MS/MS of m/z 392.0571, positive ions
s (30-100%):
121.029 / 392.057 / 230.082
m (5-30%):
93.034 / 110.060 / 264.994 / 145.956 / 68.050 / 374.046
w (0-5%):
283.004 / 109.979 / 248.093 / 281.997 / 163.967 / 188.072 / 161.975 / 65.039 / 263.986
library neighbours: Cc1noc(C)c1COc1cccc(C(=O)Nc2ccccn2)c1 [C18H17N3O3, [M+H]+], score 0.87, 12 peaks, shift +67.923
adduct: [M+H]+
candidate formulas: C18H15Cl2N3O3 (+2.0 ppm), C13H20ClF2NO4S2 (+2.0 ppm), C9H18Cl2F3N3O6 (-6.8 ppm); 186 CHNOPSFCl formulas within 10 ppm
formula: C18H15Cl2N3O3
smiles: c1ccc(C(=O)Nc2cc(Cl)c(Cl)cn2)cc1OCc1c(C)noc1C
instrument: Bruker timsTOF Pro 2
collision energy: stepped 20/40/60 eV
ccs: 181.8
